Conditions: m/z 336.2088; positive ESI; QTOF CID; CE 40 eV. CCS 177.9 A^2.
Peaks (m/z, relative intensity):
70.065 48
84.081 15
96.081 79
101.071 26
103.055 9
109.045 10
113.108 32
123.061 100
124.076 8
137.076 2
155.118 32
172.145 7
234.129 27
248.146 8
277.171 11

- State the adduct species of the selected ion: [M+H]+
- Monoisotopic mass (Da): 335.2009
- What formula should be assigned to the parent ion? C18H27FN3O2+
- Assign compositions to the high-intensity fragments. 155.118 C8H15N2O+, 123.061 C8H8F+, 113.108 C6H13N2+, 96.081 C6H10N+, 70.065 C4H8N+
- Write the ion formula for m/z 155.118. C8H15N2O+
- Loss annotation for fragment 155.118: C10H12FNO
- Which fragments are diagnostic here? 109.045 = fluorobenzyl, 84.081 = tetrahydropyridinium (piperidine type)
- Which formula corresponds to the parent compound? C18H26FN3O2
- How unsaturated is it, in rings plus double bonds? 7
- Key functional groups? amide, tertiary amine, benzene ring, piperidine, aryl fluoride
- Tentative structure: O=C(CN1CCC(NC(=O)CC(C)c2ccccc2F)CC1)NC
- State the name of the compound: 3-(2-fluorophenyl)-N-{1-[(methylcarbamoyl)methyl]piperidin-4-yl}butanamide
